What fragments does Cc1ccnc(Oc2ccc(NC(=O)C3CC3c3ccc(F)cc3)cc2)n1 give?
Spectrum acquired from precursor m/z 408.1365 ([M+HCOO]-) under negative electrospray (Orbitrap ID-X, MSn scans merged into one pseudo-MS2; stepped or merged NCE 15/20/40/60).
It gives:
strong (>30%): 44.9978 135.0616 161.0408 362.1308
medium (5-30%): 133.0460 200.0830
weak (<5%): 41.9983 107.0377 109.0408 134.0248 147.0565 226.0623
